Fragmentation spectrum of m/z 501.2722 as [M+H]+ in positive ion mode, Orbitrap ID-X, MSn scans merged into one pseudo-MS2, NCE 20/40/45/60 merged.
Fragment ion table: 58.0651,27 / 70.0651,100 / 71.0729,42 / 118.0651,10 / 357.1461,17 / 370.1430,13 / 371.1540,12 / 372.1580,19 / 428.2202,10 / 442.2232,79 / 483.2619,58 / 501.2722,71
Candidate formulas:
C27H32N8O2 (+0.2 ppm), C24H33FN8O3 (-2.1 ppm), C17H39ClFN10O2P (-3.7 ppm); 92 CHNOPSFCl formulas within 5 ppm
Formula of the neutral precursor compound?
C27H32N8O2
Double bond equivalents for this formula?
16
Elucidated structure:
C=CCn1c(=O)c2cnc(Nc3ccc(N4CCN(C)CC4)cc3)nc2n1-c1cccc(C(C)(C)O)n1
